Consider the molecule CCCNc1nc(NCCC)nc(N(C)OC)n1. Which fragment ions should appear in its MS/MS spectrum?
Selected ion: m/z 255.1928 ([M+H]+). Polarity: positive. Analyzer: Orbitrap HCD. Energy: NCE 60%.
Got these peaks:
MZ | relative abundance
:--- | :---
82.0398 | 391
98.0586 | 593
99.0663 | 259
111.0538 | 999
112.0616 | 263
124.0868 | 294
125.0695 | 523
139.0727 | 485
140.0805 | 724
153.0883 | 464
154.0961 | 360
167.1041 | 767
181.1199 | 396
195.1355 | 277
209.1514 | 559
223.1671 | 431
